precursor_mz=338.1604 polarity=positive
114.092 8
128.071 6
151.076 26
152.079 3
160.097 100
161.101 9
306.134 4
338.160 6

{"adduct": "[M+H]+", "formula": "C17H23NO6", "fragments": "306.134 C16H20NO5+; 160.097 C7H14NO3+; 151.076 C9H11O2+; 128.071 C6H10NO2+; 114.092 C6H12NO+", "smiles": "COCC1(C(=O)O)CCCN1C(=O)Cc1c(OC)cccc1OC", "name": "1-[2-(2,6-dimethoxyphenyl)acetyl]-2-(methoxymethyl)pyrrolidine-2-carboxylic acid", "instrument": "Bruker timsTOF Pro 2", "collision_energy": "20 eV", "ccs": "172.0"}
